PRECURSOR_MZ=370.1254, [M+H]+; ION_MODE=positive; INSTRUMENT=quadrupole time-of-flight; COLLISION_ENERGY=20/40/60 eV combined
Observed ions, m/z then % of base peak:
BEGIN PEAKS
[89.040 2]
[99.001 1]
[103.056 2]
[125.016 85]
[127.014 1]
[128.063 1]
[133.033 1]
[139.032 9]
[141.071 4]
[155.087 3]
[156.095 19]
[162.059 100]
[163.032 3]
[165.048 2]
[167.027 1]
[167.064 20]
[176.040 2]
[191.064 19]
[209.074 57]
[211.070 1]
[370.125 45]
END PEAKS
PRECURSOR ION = C18H25ClNO3S+
FRAGMENTS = 209.074 C12H14ClO+; 167.064 C10H12Cl+; 162.059 C6H12NO2S+; 156.095 C12H12+; 125.016 C7H6Cl+
DIAGNOSTIC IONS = 125.016 = chlorobenzyl
FORMULA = C18H24ClNO3S
GROUPS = amide; benzene ring; pyrrolidine; aryl chloride
SMILES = CC(C)(CC(=O)N1CC2CCS(=O)(=O)C2C1)Cc1ccc(Cl)cc1
